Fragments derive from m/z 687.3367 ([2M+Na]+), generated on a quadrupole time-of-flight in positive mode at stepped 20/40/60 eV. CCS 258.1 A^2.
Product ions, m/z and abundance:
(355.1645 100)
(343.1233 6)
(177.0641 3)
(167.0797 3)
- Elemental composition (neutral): C18H24N2O4
- Formula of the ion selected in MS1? C36H48N4NaO8+
- Output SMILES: COC1CC(C(N)=O)N(C(=O)COc2ccc3c(c2)CCCC3)C1
